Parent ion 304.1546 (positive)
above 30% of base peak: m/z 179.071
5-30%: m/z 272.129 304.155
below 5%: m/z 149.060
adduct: [M+H]+
neutral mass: 303.1471
candidate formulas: C17H21NO4 (+0.9 ppm), C18H17N5 (-3.5 ppm), C11H22N5O3P (+4.3 ppm), C18H22FNS (+5.4 ppm), C15H20F3NO2 (+8.9 ppm); 23 CHNOPSFCl formulas within 10 ppm
formula: C17H21NO4
precursor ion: C17H22NO4+
fragments: 272.129 C16H18NO3+; 179.071 C10H11O3+; 149.060 C9H9O2+
smiles: COC(=O)c1cc(CNC(=O)CC2C=CCC2)ccc1OC
instrument: Bruker timsTOF Pro 2
collision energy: 20 eV
ccs: 175.3
